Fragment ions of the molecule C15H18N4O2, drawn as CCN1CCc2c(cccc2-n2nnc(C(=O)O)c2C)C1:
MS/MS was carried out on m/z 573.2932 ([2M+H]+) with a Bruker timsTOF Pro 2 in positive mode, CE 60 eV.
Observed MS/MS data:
	(143.0742 13)
	(144.0797 8)
	(158.0972 100)
	(172.1120 4)
